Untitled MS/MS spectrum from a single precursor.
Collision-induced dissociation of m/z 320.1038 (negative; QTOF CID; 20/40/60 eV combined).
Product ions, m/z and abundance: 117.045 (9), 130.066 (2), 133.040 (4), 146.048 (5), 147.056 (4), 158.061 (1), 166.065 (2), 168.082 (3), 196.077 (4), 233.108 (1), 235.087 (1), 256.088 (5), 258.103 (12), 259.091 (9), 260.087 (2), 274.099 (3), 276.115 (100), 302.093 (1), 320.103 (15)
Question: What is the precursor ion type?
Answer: [M-H]-
Question: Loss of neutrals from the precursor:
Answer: CO2 (carbon dioxide) to 276.115
Question: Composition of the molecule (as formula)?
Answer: C18H15N3O3
Question: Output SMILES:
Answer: c1c(C(=O)N2Cc3ccccc3CC2C(=O)O)ccc2nccn12
Question: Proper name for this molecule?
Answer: 2-{imidazo[1,2-a]pyridine-6-carbonyl}-1,2,3,4-tetrahydroisoquinoline-3-carboxylic acid
